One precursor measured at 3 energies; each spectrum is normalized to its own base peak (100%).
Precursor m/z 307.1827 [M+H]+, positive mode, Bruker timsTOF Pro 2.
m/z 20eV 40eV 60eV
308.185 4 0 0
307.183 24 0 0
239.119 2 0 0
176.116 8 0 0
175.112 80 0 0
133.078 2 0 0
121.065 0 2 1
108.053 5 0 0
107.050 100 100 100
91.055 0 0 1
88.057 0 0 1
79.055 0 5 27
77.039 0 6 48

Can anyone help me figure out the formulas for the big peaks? 175.112 C12H15O+. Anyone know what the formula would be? C17H23FN2O2. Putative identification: (2S,4R)-1-{[2-(cyclopentyloxy)phenyl]methyl}-4-fluoropyrrolidine-2-carboxamide. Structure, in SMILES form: NC(=O)C1CC(F)CN1Cc1ccccc1OC1CCCC1.
